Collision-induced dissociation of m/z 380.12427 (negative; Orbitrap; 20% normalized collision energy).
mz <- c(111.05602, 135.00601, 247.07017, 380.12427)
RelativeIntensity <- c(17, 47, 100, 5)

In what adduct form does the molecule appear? [M-H]-
Exact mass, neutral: 381.1300
Proposed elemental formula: C18H18F3N3O3
Peak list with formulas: 247.07017 C10H10F3N2O2-, 135.00601 C5H2F3O-, 111.05602 C5H7N2O-
Proposed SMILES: Cc1ccc(NC(=O)N2CCN(C(=O)c3ccoc3C(F)(F)F)CC2)cc1
